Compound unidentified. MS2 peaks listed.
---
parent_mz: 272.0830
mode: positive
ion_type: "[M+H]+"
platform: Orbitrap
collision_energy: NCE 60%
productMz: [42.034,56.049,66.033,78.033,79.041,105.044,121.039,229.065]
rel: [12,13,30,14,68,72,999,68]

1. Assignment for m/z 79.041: C5H5N+
2. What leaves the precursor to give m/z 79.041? C9H6FN2O2
3. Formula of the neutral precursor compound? C14H10FN3O2
4. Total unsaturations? 11
5. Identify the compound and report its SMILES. COc1cccc(-c2nc(-c3ccncc3)no2)c1F
